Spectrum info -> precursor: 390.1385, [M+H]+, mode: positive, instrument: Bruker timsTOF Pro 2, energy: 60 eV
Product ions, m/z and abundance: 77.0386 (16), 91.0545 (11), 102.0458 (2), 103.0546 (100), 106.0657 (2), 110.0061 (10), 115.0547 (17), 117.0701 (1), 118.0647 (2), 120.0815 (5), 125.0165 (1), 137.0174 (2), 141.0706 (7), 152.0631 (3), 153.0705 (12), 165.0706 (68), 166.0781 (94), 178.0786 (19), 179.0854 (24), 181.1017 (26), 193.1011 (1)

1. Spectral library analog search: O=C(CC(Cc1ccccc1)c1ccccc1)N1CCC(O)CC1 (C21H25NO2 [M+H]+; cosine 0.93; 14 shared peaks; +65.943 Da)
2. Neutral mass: 389.1310
3. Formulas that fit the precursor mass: C21H19N5OS (+0.5 ppm), C21H24FNOS2 (+7.4 ppm), C10H25Cl2N9OS (+8.3 ppm); 112 CHNOPSFCl formulas within 10 ppm
4. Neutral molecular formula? C21H19N5OS
5. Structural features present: amide, benzene ring, thiophene
6. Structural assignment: O=C(Cn1nnc(-c2cccs2)n1)NC(Cc1ccccc1)c1ccccc1
7. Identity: N-(1,2-diphenylethyl)-2-[5-(thiophen-2-yl)-2H-1,2,3,4-tetrazol-2-yl]acetamide
